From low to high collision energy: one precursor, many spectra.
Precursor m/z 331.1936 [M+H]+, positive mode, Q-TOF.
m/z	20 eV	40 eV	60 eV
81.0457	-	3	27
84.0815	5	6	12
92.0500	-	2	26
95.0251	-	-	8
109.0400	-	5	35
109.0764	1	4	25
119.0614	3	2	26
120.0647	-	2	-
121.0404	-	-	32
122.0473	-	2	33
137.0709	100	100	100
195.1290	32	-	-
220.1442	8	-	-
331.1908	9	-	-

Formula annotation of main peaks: 195.1290 C11H16FN2+; 137.0709 C7H9N2O+; 122.0473 C6H6N2O+; 121.0404 C6H5N2O+; 109.0764 C6H9N2+; 92.0500 C6H6N+; 84.0815 C5H10N+
Give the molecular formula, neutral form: C18H23FN4O
Annotated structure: CC(C)c1[nH]ncc1C(=O)N1CCC(Nc2ccccc2F)CC1
